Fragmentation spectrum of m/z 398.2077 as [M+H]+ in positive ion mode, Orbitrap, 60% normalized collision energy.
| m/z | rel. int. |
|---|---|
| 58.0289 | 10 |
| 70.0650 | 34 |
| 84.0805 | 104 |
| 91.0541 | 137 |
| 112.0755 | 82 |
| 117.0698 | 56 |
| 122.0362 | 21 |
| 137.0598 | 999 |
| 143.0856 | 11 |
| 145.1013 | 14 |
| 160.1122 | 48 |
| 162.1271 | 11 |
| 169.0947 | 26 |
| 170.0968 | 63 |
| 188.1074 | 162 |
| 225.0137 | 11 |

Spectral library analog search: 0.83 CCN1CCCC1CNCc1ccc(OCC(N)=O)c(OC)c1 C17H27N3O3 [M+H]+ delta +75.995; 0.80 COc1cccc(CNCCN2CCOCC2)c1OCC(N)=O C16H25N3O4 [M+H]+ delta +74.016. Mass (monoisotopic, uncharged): 397.2002. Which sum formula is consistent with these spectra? C22H27N3O4. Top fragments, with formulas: 188.1074 C12H14NO+, 170.0968 C12H12N+, 160.1122 C11H14N+, 137.0598 C8H9O2+, 117.0698 C9H9+, 112.0755 C6H10NO+, 91.0541 C7H7+, 84.0805 C5H10N+. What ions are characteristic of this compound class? 91.0541 = benzyl/tropylium, 70.0650 = pyrrolinium (proline/pyrrolidine immonium). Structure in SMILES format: COc1cc(CNC(=O)N2CCCC2Cc2ccccc2)ccc1OCC(N)=O. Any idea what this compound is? 2-benzyl-N-{[4-(carbamoylmethoxy)-3-methoxyphenyl]methyl}pyrrolidine-1-carboxamide.
